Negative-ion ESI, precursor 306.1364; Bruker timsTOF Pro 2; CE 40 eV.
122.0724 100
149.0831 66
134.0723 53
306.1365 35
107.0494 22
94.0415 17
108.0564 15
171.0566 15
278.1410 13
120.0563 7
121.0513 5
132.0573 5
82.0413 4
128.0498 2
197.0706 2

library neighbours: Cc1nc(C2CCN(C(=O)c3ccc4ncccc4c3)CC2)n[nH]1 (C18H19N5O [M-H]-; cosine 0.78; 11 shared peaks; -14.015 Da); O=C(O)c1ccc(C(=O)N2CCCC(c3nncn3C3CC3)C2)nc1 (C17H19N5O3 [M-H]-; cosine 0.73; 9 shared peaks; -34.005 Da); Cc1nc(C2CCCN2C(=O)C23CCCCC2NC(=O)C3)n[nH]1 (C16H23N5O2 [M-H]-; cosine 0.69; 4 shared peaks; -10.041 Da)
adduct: [M-H]-
formula: C17H17N5O
rdbe: 12
groups: amide; benzene ring; pyridine; piperidine
smiles: O=C(c1ccc2ccccc2n1)N1CCC(c2nnc[nH]2)CC1
